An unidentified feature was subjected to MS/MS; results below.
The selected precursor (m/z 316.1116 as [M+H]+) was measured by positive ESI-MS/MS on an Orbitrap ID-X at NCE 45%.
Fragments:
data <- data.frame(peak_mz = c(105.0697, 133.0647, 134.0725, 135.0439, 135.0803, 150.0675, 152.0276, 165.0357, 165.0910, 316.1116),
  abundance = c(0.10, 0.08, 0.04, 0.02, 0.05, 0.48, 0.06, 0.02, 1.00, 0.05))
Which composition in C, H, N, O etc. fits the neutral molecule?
C16H17N3O2S
Annotated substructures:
methoxy, benzene ring, thiophene, pyrimidine
State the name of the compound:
N-[2-(3,4-dimethoxyphenyl)ethyl]thieno[2,3-d]pyrimidin-4-amine
What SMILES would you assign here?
COc1ccc(CCNc2ncnc3sccc23)cc1OC
